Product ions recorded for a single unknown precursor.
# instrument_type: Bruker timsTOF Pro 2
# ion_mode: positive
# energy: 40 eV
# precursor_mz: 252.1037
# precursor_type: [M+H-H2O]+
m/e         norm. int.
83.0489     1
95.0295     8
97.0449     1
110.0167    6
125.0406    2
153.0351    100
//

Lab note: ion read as [M+H-H2O]+, so M = 252.1037 + 17.0033 = 269.1070 Da.
10 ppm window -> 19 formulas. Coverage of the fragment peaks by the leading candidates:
C7H20N5O2PS -2.0 ppm, 93%
C13H16FNO4 +2.4 ppm, 100%
C7H17FN5O3P +6.3 ppm, 100%
Parsimony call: C13H16FNO4 (+2.4 ppm, RDBE 6) beats C7H17FN5O3P, which covers the fragments equally but needs more heteroatom kinds.
How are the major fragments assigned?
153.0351 C8H6FO2+, loss of C5H9NO
110.0167 C6H3FO+, loss of C7H12NO2
95.0295 C6H4F+, loss of C7H11NO3
We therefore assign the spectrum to COc1ccc(C(=O)NC(C)C(C)C(=O)O)c(F)c1, a compound of formula C13H16FNO4.
